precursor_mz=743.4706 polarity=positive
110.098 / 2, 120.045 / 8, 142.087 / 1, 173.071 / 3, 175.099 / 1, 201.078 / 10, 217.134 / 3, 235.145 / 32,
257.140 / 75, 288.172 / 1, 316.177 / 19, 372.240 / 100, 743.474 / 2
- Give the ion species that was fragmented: [2M+H]+
- MONOISOTOPIC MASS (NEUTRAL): 371.2321
- Formula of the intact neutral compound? C20H29N5O2
- Elemental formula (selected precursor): C40H59N10O4+
- Unsaturation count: 9
- Predicted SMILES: CC(C)(C)n1cc(CNc2ccc(C(=O)N3CCC(CO)CC3)cc2)nn1
- Instrument: Bruker timsTOF Pro 2
- Collision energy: 20/40/60 eV combined
- Collision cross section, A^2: 261.8
